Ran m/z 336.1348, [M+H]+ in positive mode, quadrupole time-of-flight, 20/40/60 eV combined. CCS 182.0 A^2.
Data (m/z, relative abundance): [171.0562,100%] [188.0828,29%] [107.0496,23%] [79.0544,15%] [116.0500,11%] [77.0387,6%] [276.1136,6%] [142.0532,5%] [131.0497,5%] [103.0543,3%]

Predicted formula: C19H17N3O3. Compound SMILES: O=C(O)CC(NC(=O)c1ccn(-c2ccccc2)n1)c1ccccc1.
